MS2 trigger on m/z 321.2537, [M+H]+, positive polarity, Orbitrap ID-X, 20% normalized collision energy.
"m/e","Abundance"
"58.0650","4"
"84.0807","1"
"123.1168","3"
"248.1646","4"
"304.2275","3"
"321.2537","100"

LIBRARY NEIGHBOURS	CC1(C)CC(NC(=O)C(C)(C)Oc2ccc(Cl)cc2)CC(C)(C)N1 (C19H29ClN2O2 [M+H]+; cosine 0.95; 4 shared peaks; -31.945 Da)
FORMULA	C19H32N2O2
SMILES	CC1(C)CC(NC(=O)C2CC3CCCC(C2)C3=O)CC(C)(C)N1
